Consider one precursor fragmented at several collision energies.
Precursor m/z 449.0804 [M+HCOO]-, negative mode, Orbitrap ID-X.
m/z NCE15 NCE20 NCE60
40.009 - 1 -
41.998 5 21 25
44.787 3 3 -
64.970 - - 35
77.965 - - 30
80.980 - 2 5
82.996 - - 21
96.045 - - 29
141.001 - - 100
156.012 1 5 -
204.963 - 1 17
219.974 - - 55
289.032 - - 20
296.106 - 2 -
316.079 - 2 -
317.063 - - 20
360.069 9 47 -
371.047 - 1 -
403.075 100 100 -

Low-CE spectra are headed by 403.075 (C14H19N4O6S2-); high-CE spectra are headed by 141.001 (C6H5O2S-).
Fragments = 403.075 C14H19N4O6S2-; 360.069 C13H18N3O5S2-; 317.063 C12H17N2O4S2-; 289.032 C10H13N2O4S2-; 219.974 C6H6NO4S2-; 204.963 C6H5O4S2-; 141.001 C6H5O2S-; 96.045 C5H6NO-
Formula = C14H20N4O6S2
Smiles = COC(=O)c1csc(S(=O)(=O)N2CCN(C(C)C(=O)NC(N)=O)CC2)c1
